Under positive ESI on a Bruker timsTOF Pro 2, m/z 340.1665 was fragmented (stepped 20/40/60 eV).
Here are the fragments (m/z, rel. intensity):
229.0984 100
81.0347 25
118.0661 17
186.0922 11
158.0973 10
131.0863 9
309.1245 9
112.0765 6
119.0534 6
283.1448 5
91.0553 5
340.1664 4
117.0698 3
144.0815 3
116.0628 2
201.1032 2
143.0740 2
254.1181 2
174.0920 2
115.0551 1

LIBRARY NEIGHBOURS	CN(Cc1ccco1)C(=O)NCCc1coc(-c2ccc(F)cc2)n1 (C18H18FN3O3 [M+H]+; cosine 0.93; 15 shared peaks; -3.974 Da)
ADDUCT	[M+H]+
FORMULA	C19H21N3O3
FRAGMENTS	229.0984 C13H13N2O2+; 118.0661 C8H8N+; 81.0347 C5H5O+
SMILES	Cc1ccc(-c2nc(CCNC(=O)N(C)Cc3ccco3)co2)cc1
NAME	3-[(furan-2-yl)methyl]-3-methyl-1-{2-[2-(4-methylphenyl)-1,3-oxazol-4-yl]ethyl}urea
